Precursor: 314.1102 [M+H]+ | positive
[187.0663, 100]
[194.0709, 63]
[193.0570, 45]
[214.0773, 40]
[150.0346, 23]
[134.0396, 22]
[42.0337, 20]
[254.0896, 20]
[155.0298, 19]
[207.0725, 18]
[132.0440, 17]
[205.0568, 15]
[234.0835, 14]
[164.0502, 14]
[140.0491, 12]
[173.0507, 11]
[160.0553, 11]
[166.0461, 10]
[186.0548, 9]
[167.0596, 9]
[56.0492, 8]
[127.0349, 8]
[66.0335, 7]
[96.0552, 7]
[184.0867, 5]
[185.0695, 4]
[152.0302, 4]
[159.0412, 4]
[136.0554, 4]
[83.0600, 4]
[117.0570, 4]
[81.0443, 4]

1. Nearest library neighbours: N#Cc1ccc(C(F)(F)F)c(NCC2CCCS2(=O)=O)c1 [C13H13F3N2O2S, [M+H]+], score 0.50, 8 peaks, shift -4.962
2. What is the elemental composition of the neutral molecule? C14H14F3N3O2
3. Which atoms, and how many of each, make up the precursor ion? C14H15F3N3O2+
4. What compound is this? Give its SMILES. FC(F)(F)c1ccccc1C(OC)C(=O)Nc1cnn(C)c1
5. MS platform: Orbitrap ID-X
6. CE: 60% (normalized)
